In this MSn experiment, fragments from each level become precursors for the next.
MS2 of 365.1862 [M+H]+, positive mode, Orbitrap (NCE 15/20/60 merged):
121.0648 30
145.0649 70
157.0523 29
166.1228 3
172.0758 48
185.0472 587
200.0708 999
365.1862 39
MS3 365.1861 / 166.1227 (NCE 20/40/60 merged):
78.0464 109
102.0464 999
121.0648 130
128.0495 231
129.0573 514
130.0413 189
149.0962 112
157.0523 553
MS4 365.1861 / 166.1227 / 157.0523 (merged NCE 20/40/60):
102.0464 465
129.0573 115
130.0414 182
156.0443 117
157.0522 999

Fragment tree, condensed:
C22H25N2O3+, minus C12H9NO2 gives C10H16NO+
1. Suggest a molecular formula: C22H24N2O3
2. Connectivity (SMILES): CCOc1ccccc1CCNC(=O)C=Cc1c[nH]c2c(OC)cccc12
